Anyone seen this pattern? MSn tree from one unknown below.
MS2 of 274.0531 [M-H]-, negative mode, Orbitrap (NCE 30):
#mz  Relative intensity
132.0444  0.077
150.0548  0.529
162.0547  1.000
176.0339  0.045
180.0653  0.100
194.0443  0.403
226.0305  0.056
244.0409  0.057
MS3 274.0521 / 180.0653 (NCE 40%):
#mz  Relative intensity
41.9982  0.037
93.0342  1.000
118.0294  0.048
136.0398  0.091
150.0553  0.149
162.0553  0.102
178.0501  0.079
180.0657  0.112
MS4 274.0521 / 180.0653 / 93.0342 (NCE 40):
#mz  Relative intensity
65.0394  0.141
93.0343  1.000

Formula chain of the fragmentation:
C11H10F2NO5-, minus C2F2O2 gives C9H10NO3-, minus C3H5NO2 gives C6H5O-
{"formula": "C11H11F2NO5", "smiles": "O=C(NC(CO)C(=O)O)c1ccccc1OC(F)F"}
